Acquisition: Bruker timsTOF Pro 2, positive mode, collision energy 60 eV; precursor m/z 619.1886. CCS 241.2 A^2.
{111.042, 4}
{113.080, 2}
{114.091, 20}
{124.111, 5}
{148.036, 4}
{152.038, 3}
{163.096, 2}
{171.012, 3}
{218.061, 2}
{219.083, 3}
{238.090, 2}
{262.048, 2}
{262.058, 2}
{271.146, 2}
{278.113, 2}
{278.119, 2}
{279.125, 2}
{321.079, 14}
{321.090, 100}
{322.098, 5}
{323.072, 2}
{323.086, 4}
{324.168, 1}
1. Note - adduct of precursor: [2M+Na]+
2. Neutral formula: C13H18N2O4S
3. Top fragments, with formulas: 114.091 C6H12NO+
4. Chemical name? 2-[1-(4-methoxybenzenesulfonamido)cyclobutyl]acetamide
5. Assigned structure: COc1ccc(S(=O)(=O)NC2(CC(N)=O)CCC2)cc1
